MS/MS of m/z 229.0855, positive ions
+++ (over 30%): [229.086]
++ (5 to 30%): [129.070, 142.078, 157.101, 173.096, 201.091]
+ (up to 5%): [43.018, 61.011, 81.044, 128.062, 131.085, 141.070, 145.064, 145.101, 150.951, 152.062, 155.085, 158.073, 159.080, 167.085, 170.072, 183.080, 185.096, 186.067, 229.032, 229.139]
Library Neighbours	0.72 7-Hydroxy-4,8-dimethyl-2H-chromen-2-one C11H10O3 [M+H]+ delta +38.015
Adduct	[M+H]+
Formula	C14H12O3
Rdbe	9
Class	Coumarins and derivatives / Furanocoumarins
Smiles	Cc1cc2cc3c(C)cc(=O)oc3c(C)c2o1
Name	trioxsalen
Reported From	Apium graveolens
Instrument	Orbitrap ID-X
Collision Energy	30% (normalized)
